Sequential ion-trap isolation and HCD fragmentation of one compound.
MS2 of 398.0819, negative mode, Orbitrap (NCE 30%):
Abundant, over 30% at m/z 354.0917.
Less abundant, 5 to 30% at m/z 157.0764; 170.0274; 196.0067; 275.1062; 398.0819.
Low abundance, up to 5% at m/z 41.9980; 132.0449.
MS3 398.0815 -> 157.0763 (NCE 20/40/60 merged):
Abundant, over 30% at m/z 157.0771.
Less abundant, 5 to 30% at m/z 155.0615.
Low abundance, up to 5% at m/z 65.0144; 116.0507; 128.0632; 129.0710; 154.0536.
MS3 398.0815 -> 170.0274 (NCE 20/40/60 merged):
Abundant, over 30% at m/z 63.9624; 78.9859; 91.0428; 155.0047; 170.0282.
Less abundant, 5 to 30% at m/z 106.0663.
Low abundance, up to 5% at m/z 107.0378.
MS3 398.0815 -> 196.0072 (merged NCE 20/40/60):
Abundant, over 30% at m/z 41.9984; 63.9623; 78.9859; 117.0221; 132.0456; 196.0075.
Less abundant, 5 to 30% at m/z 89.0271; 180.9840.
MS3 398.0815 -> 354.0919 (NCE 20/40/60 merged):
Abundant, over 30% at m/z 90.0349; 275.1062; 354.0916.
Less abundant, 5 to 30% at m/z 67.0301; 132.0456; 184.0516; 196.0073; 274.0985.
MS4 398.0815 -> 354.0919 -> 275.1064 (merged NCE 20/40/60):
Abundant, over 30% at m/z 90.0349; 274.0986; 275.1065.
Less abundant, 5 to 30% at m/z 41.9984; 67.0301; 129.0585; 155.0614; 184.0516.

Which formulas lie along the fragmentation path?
C19H16N3O5S- -(C9H7NO5S)-> C10H9N2-
C19H16N3O5S- -(C12H8N2O3)-> C7H8NO2S-
C19H16N3O5S- -(C11H10N2O2)-> C8H6NO3S-
C19H16N3O5S- -(CO2)-> C18H16N3O3S- -(CH3O2S)-> C17H13N3O-
Precursor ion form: [M-H]-
What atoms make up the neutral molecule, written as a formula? C19H17N3O5S
Deduced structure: CS(=O)(=O)c1cc(NC(=O)c2ccc(Cn3cccn3)cc2)cc(C(=O)O)c1
